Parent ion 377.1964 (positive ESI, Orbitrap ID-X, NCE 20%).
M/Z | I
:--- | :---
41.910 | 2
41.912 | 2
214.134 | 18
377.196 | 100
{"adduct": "[M+H]+", "neutral_mass": "376.1899", "candidate_formulas": "C19H28ClF3N2 (-0.5 ppm), C22H24N4O2 (-2.1 ppm), C14H31ClF2N4OS (+4.3 ppm), C16H30Cl2N6 (-4.7 ppm), C13H31F2N4O2PS (+4.7 ppm); 35 CHNOPSFCl formulas within 5 ppm", "formula": "C22H24N4O2", "fragments": "214.134 C13H16N3+", "smiles": "CC(=O)c1cccc(NC(=O)Cn2cc(-c3ccc(C)cc3)c(N(C)C)n2)c1"}
